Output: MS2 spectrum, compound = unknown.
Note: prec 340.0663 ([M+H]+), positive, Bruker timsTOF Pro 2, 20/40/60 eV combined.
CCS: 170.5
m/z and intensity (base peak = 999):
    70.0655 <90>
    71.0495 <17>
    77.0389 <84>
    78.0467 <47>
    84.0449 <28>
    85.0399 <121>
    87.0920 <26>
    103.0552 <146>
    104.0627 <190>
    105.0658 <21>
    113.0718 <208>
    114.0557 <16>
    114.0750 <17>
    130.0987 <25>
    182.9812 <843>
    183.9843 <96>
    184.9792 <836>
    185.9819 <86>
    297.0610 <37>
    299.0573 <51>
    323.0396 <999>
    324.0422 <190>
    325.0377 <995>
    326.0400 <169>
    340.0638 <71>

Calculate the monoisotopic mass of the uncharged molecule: 339.0582
So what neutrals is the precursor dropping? H3N (ammonia) to 323.0396
Based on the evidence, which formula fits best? C14H18BrN3O2
Can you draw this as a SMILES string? Cc1ccc(CC(=O)NC2CCN(C(N)=O)C2)cc1Br
